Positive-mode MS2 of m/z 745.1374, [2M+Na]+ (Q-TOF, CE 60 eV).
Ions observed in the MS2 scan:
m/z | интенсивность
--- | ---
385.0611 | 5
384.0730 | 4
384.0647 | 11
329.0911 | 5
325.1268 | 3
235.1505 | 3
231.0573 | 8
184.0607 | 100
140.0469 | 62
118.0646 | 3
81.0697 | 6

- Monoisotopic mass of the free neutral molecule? 361.0732
- Empirical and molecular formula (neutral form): C16H15N3O5S
- Fragment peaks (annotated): 140.0469 C8H7NNa+
- In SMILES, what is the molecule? Cc1ccc(S(=O)(=O)N2c3ccccc3CC2C(N)=O)cc1[N+](=O)[O-]
